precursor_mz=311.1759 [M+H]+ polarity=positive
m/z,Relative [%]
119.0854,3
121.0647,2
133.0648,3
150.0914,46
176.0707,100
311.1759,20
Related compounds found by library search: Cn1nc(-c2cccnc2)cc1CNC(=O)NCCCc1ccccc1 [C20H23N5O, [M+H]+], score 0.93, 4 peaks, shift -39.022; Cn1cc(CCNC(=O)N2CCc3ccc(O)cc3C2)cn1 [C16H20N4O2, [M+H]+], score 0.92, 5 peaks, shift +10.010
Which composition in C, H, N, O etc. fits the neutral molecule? C19H22N2O2
Main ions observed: 176.0707 C10H10NO2+; 150.0914 C9H12NO+; 119.0854 C9H11+
Calc. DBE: 10
Which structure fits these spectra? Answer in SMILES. Cc1cccc(CCNC(=O)N2CCc3ccc(O)cc3C2)c1
MS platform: Orbitrap ID-X
Which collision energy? 20% (normalized)
